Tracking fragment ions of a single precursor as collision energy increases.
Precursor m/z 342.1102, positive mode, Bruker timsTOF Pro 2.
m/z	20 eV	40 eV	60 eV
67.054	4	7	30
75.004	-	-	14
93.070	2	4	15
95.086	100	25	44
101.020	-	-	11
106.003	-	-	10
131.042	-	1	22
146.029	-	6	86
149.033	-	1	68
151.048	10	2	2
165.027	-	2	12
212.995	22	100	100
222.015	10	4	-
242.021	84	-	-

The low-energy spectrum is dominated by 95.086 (C7H11+), the high-energy spectrum by 212.995 (C5H4F3N2O2S+).
- Ionized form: [M+H]+
- Identify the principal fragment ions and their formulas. 242.021 C6H7F3N3O2S+, 212.995 C5H4F3N2O2S+, 151.048 C5H6F3N2+, 149.033 C5H4F3N2+, 131.042 C5H5F2N2+, 95.086 C7H11+, 93.070 C7H9+, 67.054 C5H7+
- Molecular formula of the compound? C12H18F3N3O3S
- SMILES: Cn1cc(S(=O)(=O)NCC2CCC(C)(C)O2)c(C(F)(F)F)n1
